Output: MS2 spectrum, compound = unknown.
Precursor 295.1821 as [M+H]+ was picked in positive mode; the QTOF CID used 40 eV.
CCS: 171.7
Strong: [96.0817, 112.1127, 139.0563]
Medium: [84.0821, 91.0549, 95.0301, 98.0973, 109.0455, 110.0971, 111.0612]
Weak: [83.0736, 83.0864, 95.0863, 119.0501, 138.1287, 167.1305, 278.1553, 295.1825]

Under [M+H]+, neutral M equals 295.1821 - 1.0073 = 294.1748 Da.
Got 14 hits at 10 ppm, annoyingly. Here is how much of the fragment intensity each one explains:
C9H23FN8S -0.7 ppm, 66%
C16H23FN2O2 +1.6 ppm, 96%
C11H24ClFN6 +4.5 ppm, 86%
C9H20F2N8O +6.8 ppm, 66%
C14H22F4N2 +9.9 ppm, 65%
The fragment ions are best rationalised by C16H23FN2O2 (delta +1.6 ppm, RDBE 6).
Interpretation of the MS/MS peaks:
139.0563 C8H8FO+, loss of C8H16N2O
112.1127 C7H14N+, loss of C9H10FNO2
111.0612 C7H8F+, loss of C9H16N2O2
110.0971 C7H12N+, loss of C9H12FNO2
109.0455 C7H6F+, loss of C9H18N2O2; fluorobenzyl
98.0973 C6H12N+, loss of C10H12FNO2
96.0817 C6H10N+, loss of C10H14FNO2
Fragment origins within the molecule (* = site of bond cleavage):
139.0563 *C(C)Oc1cccc(F)c1
112.1127 *CC1(C)CCNCC1
110.0971 *CC1(C)CCNCC1
98.0973 *C1(C)CCNCC1
These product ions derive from CC(Oc1cccc(F)c1)C(=O)NCC1(C)CCNCC1, molecular formula C16H23FN2O2.
